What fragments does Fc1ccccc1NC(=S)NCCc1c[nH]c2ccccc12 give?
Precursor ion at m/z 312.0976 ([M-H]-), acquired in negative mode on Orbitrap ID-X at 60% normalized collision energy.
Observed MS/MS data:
mz,intensity
57.975,25
110.040,31
135.036,100
149.017,10
159.092,6
